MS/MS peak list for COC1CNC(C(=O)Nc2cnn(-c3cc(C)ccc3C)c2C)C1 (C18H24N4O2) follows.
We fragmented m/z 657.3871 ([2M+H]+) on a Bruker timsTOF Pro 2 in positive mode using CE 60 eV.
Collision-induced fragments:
202.1342 100 C12H16N3+
100.0778 32
230.1288 11 C13H16N3O+
184.0999 7 C12H12N2+
158.0971 7
213.1015 4 C13H13N2O+
Ion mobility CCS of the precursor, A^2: 260.6
